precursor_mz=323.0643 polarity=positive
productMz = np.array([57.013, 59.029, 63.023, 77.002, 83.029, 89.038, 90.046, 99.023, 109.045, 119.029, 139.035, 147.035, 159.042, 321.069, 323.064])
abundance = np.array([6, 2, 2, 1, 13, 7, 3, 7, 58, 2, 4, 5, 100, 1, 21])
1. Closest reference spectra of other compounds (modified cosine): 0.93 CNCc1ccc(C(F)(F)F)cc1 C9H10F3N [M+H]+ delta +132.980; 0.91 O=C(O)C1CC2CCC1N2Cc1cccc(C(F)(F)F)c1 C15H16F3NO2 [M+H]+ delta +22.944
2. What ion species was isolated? [M+H]+
3. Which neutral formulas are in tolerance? C10H21ClFO4PS (-0.2 ppm), C7H11ClF4N6O2 (+0.7 ppm), C10H15N2O8P (+1.3 ppm), C15H9F3N2O3 (+1.5 ppm), C10H10ClF3N6O (+4.2 ppm); 52 CHNOPSFCl formulas within 5 ppm
4. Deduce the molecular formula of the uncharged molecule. C15H9F3N2O3
5. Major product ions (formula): 159.042 C8H6F3+, 139.035 C8H5F2+, 109.045 C7H6F+, 90.046 C7H6+, 89.038 C7H5+
6. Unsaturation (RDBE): 11
7. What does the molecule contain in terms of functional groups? benzene ring; pyridine; trifluoromethyl
8. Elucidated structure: O=c1oc2cccnc2c(=O)n1Cc1cccc(C(F)(F)F)c1
9. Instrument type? Orbitrap ID-X, MSn scans merged into one pseudo-MS2
10. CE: merged NCE 20/30/40/60
